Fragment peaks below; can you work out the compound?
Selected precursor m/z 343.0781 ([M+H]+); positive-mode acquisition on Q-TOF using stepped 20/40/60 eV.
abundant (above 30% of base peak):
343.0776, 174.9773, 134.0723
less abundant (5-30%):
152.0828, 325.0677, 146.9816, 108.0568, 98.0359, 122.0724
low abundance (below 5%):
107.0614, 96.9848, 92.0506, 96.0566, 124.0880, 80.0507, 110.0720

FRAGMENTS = 325.0677 C14H12ClF2N4O+; 174.9773 C7H2ClF2O+; 146.9816 C6H2ClF2+
FORMULA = C14H13ClF2N4O2
GROUPS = amide, benzene ring, aryl fluoride, aryl chloride
SMILES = O=C(NCC1CCC(c2ncn[nH]2)O1)c1c(F)ccc(F)c1Cl
NAME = 2-chloro-3,6-difluoro-N-{[(2R,5S)-5-(1H-1,2,4-triazol-5-yl)oxolan-2-yl]methyl}benzamide
